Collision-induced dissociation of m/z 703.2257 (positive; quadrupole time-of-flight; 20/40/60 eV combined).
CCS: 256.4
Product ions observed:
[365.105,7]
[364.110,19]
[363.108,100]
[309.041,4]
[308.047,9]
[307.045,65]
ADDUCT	[2M+Na]+
FORMULA	C12H19F3N4O2S
